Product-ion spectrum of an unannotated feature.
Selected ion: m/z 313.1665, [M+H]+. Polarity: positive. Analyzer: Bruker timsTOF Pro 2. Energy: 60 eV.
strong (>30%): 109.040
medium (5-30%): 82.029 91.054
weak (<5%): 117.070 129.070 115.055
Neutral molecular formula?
C17H20N4O2
Putative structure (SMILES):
Cc1[nH]ncc1C(=O)NCC1CC(=O)N(C)C1c1ccccc1
